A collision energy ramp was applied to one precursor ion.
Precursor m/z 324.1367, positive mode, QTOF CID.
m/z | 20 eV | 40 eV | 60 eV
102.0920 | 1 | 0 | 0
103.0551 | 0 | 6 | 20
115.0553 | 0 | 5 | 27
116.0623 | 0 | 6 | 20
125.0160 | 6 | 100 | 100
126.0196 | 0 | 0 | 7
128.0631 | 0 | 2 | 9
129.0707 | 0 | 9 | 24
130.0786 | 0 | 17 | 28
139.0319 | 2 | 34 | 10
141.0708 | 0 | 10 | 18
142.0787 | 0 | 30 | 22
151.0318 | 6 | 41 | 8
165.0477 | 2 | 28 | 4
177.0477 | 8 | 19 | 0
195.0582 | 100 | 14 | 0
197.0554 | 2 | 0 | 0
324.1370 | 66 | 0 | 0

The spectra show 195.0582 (C11H12ClO+) as the strongest signal at low energy, with 125.0160 (C7H6Cl+) taking its place at high energy.
ADDUCT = [M+H]+
FRAGMENTS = 195.0582 C11H12ClO+, 177.0477 C11H10Cl+, 165.0477 C10H10Cl+, 151.0318 C9H8Cl+, 142.0787 C11H10+, 141.0708 C11H9+, 139.0319 C8H8Cl+, 130.0786 C10H10+
FORMULA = C17H22ClNO3
SMILES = CCOC1CN(C(=O)C2(c3ccccc3Cl)CCOCC2)C1
